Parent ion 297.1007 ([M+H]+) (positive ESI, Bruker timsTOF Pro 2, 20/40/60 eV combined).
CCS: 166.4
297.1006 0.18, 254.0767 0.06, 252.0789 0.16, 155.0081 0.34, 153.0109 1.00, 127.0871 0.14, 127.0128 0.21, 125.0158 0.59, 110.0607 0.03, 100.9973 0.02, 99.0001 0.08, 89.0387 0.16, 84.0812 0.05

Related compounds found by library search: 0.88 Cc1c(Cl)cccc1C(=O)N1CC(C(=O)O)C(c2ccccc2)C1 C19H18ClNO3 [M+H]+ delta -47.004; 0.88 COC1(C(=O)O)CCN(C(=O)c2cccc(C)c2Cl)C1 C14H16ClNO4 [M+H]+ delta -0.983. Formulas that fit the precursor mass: C14H17ClN2O3 (+2.2 ppm), C9H17FN4O4S (-6.9 ppm), C11H21ClN2O3S (-9.2 ppm); 41 CHNOPSFCl formulas within 10 ppm. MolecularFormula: C14H17ClN2O3. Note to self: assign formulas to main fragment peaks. 252.0789 C13H15ClNO2+, 153.0109 C8H6ClO+, 127.0871 C6H11N2O+, 125.0158 C7H6Cl+, 89.0387 C7H5+. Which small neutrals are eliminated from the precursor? CH3NO (formamide (or NH3 + CO)) to 252.0789. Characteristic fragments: 125.0158 = chlorobenzyl, 84.0812 = tetrahydropyridinium (piperidine type). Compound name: 1-(3-chloro-4-methylbenzoyl)-3-hydroxypiperidine-3-carboxamide. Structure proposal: Cc1ccc(C(=O)N2CCCC(O)(C(N)=O)C2)cc1Cl.
